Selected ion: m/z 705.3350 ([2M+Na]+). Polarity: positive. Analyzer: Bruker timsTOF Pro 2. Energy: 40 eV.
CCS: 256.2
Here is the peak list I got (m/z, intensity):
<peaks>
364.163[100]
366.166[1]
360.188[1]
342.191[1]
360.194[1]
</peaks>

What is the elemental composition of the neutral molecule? C19H23N3O3
Which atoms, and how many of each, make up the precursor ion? C38H46N6NaO6+
From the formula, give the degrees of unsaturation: 10
